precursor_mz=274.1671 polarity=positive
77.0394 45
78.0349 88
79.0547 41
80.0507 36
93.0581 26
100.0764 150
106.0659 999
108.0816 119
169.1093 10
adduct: [M+H]+
neutral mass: 273.1590
formula: C14H19N5O
fragments: 108.0816 C7H10N+; 106.0659 C7H8N+; 100.0764 C5H10NO+
smiles: CC(c1cccnc1)N1CCOC(Cn2ccnn2)C1
instrument: Bruker timsTOF Pro 2
collision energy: 40 eV
ccs: 155.9
